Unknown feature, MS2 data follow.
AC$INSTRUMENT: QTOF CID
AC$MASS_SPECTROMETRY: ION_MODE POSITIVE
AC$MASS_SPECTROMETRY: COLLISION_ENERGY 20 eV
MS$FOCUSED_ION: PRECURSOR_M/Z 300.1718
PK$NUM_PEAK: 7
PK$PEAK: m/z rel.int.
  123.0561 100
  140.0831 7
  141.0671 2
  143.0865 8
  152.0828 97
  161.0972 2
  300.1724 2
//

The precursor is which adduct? [M+H]+. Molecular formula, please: C17H21N3O2. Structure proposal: CCc1cc(C(=O)NCC2CCOC2c2ccccc2)[nH]n1.
